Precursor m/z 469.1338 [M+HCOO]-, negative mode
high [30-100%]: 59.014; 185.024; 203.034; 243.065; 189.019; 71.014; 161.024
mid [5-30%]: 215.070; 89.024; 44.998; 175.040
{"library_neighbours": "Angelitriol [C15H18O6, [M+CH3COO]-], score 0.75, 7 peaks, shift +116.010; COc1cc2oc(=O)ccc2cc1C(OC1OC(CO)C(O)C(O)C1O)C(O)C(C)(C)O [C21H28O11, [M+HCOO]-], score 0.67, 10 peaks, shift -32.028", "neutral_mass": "424.1369", "candidate_formulas": "C17H22ClFN8S (-1.1 ppm), C20H24O10 (-3.2 ppm), C16H20F4N4O5 (-3.3 ppm), C19H22ClF5N2O (+3.6 ppm), C22H18F6N2 (-4.3 ppm); 117 CHNOPSFCl formulas within 5 ppm", "formula": "C20H24O10", "diagnostic_ions": "59.014 = acetate or sugar cross-ring ion", "smiles": "CC(C)(O)C1Oc2cc3oc(=O)ccc3cc2C1OC1OC(CO)C(O)C(O)C1O", "instrument": "Orbitrap ID-X", "collision_energy": "NCE 60%"}
